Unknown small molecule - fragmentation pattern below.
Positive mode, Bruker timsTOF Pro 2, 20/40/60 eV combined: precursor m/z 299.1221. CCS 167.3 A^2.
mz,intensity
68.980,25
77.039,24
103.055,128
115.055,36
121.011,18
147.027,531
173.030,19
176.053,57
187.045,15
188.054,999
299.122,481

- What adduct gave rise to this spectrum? [M+H]+
- Determine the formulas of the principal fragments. 188.054 C11H10NS+, 176.053 C10H10NS+
- Elemental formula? C17H18N2OS
- Degree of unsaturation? 10
- Does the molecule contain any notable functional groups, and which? amide, benzene ring, thiazole
- Inferred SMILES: Cc1nc(-c2cccc(CNC(=O)C3CC=CC3)c2)cs1
- State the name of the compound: N-{[3-(2-methyl-1,3-thiazol-4-yl)phenyl]methyl}cyclopent-3-ene-1-carboxamide
